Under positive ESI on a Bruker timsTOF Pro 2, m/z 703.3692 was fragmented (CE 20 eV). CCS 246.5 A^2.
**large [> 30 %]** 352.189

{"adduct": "[2M+H]+", "formula": "C18H21N7O"}
